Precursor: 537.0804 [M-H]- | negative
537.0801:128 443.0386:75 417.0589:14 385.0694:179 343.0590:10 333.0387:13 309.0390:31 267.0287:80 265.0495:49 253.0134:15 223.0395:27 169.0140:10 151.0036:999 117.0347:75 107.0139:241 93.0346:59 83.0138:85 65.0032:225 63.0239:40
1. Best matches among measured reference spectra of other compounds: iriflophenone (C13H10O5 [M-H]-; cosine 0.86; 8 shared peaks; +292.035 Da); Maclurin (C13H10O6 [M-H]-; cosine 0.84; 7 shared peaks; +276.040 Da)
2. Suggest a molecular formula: C30H18O10
3. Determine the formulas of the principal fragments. 443.0386 C24H11O9-, 385.0694 C23H13O6-, 267.0287 C15H7O5-, 151.0036 C7H3O4-, 93.0346 C6H5O-
4. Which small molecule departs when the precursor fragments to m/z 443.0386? C6H6O
5. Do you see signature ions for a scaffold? 151.0036 = flavonoid A-ring RDA ion (1,3A-)
6. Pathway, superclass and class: Shikimates and Phenylpropanoids / Flavonoids / Flavones
7. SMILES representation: O=c1c(-c2c(O)cc(O)c3c(=O)cc(-c4ccc(O)cc4)oc23)c(-c2ccc(O)cc2)oc2cc(O)cc(O)c12
8. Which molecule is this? 3,8'-Biapigenin
9. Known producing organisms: Hypericum perforatum, Hypericum thasium, among others
10. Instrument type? Orbitrap ID-X
11. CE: merged NCE 20/30/60
